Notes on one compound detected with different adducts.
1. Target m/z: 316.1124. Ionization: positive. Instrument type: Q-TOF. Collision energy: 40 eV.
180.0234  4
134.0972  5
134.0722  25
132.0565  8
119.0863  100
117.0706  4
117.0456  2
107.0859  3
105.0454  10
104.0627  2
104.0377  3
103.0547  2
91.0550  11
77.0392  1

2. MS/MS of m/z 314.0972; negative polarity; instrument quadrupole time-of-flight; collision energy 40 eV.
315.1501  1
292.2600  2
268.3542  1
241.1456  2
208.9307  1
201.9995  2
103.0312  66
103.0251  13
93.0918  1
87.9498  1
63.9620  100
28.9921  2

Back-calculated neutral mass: 315.1051 from 316.1124 as [M+H]+; 315.1045 from 314.0972 as [M-H]-.
{"formula": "C16H17N3O2S", "fragments": "from the [M-H]- precursor, 103.0312 C6H3N2-; 63.9620 O2S-", "smiles": "Cc1ccc(CS(=O)(=O)NCc2cncc(C#N)c2)cc1C"}
